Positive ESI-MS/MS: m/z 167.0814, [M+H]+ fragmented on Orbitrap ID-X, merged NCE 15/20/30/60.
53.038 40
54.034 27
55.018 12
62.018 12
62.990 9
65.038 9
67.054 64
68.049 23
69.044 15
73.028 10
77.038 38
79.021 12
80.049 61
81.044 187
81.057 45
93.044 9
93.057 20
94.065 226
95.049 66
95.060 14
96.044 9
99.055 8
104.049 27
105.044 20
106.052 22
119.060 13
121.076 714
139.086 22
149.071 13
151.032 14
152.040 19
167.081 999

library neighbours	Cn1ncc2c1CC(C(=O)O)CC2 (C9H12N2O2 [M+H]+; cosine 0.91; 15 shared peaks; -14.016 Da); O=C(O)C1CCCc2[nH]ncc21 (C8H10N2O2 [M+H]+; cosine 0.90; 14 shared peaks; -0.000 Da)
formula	C8H10N2O2
precursor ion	C8H11N2O2+
fragments	121.076 C7H9N2+, 94.065 C6H8N+, 81.044 C4H5N2+, 80.049 C5H6N+, 67.054 C5H7+
smiles	O=C(O)C1CCc2cn[nH]c2C1
